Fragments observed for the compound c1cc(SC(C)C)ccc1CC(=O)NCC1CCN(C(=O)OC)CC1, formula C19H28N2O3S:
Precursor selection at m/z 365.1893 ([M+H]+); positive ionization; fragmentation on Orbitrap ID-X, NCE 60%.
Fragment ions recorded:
         m/z    intensité  attribution
--------------------------------------
     193.068            3    C11H13OS+
     165.073           39     C10H13S+
     156.102           25    C8H14NO2+
     151.021           11      C8H7OS+
     141.102           22    C7H13N2O+
     124.075            3     C7H10NO+
     123.026          100       C7H7S+
      98.096           12      C6H12N+
      82.065            3       C5H8N+
      81.069            4        C6H9+
      79.054            3        C6H7+
